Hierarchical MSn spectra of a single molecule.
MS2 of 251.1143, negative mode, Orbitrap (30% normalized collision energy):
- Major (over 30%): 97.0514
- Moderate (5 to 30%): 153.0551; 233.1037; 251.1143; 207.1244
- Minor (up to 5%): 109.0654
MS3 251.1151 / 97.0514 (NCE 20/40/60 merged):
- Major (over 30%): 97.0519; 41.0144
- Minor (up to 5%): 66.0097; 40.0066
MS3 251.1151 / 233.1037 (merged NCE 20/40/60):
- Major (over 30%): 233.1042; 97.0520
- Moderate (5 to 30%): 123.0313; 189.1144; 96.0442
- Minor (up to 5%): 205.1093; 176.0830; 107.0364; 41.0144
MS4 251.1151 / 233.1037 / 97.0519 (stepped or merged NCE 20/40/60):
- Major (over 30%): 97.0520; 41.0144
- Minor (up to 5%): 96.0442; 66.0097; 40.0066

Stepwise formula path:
C11H15N4O3-, minus C8H10O3 gives C3H5N4-
C11H15N4O3-, minus H2O gives C11H13N4O2-, minus C8H8O2 gives C3H5N4-
adduct	[M-H]-
formula	C11H16N4O3
smiles	Cc1nc(NC(=O)C2CCCC(C(=O)O)C2)n[nH]1
